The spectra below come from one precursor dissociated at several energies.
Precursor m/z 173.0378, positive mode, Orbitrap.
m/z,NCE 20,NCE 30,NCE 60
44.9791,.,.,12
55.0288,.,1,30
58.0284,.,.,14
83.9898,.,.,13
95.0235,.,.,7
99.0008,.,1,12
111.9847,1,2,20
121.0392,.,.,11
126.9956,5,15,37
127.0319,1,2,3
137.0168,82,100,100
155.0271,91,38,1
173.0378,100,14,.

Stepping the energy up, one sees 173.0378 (C6H9N2O2S+) lose its lead to 137.0168 (C6H5N2S+).
What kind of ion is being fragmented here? [M+H]+
What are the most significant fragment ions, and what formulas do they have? 155.0271 C6H7N2OS+; 137.0168 C6H5N2S+; 126.9956 C4H3N2OS+; 111.9847 C4H2NOS+; 99.0008 C3H3N2S+; 83.9898 C3H2NS+
What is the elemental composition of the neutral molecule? C6H8N2O2S
SMILES: CCNc1scnc1C(=O)O
Identity: 5-(ethylamino)-1,3-thiazole-4-carboxylic acid
